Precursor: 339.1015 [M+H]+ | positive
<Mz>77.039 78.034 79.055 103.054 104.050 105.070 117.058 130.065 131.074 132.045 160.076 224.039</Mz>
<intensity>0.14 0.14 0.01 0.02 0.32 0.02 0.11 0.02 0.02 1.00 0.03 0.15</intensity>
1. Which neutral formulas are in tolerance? C14H24FO2PS2 (+0.8 ppm), C15H18N2O5S (+1.7 ppm), C11H19F5N2S2 (+9.6 ppm); 95 CHNOPSFCl formulas within 10 ppm
2. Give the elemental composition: C15H18N2O5S
3. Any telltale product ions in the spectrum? 77.039 = phenyl
4. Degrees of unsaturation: 8
5. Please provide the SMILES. OC(=O)C1CCCN1C(=O)c1ccc(N2CCCS2(=O)=O)cc1
6. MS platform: Bruker timsTOF Pro 2
7. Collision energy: 60 eV
8. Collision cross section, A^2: 180.5
